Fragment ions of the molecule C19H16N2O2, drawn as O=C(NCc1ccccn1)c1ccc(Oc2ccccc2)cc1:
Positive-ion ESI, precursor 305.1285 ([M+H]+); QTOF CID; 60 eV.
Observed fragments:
MINOR, <5%: 121.029 [C7H5O2+] 91.054 139.055 [C11H7+]. INTERMEDIATE, 5-30%: 197.061 [C13H9O2+] 77.039 [C6H5+] 168.058 [C12H8O+]. DOMINANT, >30%: 115.055 141.070 [C11H9+].
